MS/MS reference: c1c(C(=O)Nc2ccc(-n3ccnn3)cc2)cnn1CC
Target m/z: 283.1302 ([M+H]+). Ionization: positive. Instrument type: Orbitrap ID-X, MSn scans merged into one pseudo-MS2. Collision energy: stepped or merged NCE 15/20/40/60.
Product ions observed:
ion 283.1304: 100
ion 95.0238: 41
ion 123.0551: 18
ion 161.0822: 6
ion 65.0384: 4
ion 106.0649: 4
ion 255.1241: 3
ion 131.0603: 3
